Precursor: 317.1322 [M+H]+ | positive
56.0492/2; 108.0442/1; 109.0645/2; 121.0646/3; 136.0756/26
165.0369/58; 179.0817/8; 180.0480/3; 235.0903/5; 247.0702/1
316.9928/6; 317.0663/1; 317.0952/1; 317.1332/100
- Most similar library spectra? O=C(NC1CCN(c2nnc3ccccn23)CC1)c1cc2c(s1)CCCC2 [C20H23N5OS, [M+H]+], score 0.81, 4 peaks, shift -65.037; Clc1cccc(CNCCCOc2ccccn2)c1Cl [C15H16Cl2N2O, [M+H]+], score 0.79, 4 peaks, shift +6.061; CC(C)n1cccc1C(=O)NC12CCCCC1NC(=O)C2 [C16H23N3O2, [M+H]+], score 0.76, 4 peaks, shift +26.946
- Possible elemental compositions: C17H20N2O2S (+1.2 ppm), C16H22ClFO3 (+2.4 ppm), C12H15F3N6O (-3.2 ppm), C9H24N4O4S2 (+3.2 ppm), C16H25ClO2S (-4.6 ppm); 25 CHNOPSFCl formulas within 5 ppm
- Which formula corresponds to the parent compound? C17H20N2O2S
- Which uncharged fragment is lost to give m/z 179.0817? C8H10S
- Proposed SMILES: CCC(=NNC(=O)c1csc2c1CCCC2)c1ccc(C)o1
- Instrument: Orbitrap ID-X
- CE: 20% (normalized)
